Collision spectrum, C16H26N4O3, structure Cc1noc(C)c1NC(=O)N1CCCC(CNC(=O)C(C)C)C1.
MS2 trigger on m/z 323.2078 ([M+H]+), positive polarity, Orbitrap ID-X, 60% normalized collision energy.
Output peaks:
| m/z | rel. int. | ion |
|---|---|---|
| 41.0387 | 62 | C3H5+ |
| 43.0544 | 67 | C3H7+ |
| 44.0496 | 86 | C2H6N+ |
| 55.0543 | 49 | C4H7+ |
| 71.0492 | 29 | C4H7O+ |
| 72.0809 | 167 | C4H10N+ |
| 79.0544 | 29 | C6H7+ |
| 81.0700 | 59 | C6H9+ |
| 96.0810 | 171 | C6H10N+ |
| 98.0967 | 164 | C6H12N+ |
| 124.0761 | 22 | C7H10NO+ |
| 141.1028 | 999 | C7H13N2O+ |
